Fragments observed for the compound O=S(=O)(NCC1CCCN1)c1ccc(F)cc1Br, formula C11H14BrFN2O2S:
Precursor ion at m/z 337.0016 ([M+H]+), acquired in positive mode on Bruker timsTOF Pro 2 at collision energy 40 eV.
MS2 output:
Mass	relative abundance	assignment
70.0656	3	C4H8N+
82.0654	14	C5H8N+
83.0729	3	C5H9N+
84.0815	100	C5H10N+
172.9419	8
236.9008	21
